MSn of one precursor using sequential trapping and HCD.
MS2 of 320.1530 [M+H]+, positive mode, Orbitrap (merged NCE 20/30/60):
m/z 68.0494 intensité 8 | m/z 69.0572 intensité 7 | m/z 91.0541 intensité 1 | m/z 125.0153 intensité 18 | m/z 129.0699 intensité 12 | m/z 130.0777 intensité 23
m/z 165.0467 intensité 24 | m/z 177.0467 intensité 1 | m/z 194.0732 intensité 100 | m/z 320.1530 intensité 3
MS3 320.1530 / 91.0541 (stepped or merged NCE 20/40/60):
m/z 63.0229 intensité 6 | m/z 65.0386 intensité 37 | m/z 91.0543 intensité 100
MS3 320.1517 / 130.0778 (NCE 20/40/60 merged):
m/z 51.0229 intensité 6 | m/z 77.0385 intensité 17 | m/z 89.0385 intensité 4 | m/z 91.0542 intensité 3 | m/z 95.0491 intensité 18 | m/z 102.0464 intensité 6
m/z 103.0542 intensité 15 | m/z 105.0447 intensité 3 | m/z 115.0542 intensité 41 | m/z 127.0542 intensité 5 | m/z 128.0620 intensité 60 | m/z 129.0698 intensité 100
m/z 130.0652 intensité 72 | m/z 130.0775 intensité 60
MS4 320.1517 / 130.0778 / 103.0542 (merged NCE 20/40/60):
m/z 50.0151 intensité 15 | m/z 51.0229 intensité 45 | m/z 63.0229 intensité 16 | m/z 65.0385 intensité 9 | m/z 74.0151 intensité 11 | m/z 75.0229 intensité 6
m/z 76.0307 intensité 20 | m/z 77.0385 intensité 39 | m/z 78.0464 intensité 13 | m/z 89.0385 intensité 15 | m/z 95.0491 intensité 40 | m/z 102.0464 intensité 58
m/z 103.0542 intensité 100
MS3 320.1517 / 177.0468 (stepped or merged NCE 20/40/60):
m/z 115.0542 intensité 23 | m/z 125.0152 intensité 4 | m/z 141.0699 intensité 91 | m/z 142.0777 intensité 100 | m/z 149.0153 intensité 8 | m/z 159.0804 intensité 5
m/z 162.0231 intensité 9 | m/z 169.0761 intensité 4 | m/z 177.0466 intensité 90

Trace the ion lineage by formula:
C17H23ClN3O+, minus C10H16ClN3O gives C7H7+
C17H23ClN3O+, minus C7H13ClN3O gives C10H10+, minus C2H3 gives C8H7+
C17H23ClN3O+, minus C6H13N3O gives C11H10Cl+
Formula	C17H22ClN3O
Smiles	CC(C)(C)c1nnc(CN2CCCC2c2ccccc2Cl)o1
